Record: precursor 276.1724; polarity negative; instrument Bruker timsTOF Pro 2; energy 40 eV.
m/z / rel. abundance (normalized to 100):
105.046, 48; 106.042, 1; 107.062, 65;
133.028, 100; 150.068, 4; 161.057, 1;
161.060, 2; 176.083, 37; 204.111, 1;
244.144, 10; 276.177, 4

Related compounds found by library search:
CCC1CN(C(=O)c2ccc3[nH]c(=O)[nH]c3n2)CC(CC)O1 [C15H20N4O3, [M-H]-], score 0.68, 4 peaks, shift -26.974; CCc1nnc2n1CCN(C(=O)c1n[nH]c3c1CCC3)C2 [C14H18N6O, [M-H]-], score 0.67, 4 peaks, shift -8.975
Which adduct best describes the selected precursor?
[M-H]-
Computed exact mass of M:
277.1790
Formula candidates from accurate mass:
C8H23N9S (-0.1 ppm), C15H23N3O2 (+2.3 ppm), C10H24ClN7 (+5.4 ppm), C12H27N3O2S (-9.8 ppm); 8 CHNOPSFCl formulas within 10 ppm
Formula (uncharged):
C15H23N3O2
State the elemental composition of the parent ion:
C15H22N3O2-
Main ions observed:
176.083 C9H10N3O-, 150.068 C7H8N3O-, 107.062 C6H7N2-, 105.046 C6H5N2-
Inferred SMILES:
c12[nH]nc(C(=O)NC3CC(C)(OC)C3(C)C)c1CCC2
